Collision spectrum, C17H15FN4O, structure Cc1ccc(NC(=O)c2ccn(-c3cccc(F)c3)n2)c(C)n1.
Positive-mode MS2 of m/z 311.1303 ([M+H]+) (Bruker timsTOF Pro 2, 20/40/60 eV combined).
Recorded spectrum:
109.046 3 C7H6F+
121.077 10
136.056 4
149.072 63 C8H9N2O+
163.067 19 C9H8FN2+
189.047 7 C10H6FN2O+
293.120 2 C17H14FN4+
311.131 100 C17H16FN4O+
Ion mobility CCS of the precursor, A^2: 177.9
